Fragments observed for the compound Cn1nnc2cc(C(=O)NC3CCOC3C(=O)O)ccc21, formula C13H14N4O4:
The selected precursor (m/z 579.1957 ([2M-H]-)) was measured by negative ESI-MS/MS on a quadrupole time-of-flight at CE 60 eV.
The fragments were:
m/z,norm. int.
175.063,100.0
289.095,93.2
245.104,13.6
132.057,7.5
215.094,4.0
147.058,3.8
104.051,2.4
Collision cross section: 220.4
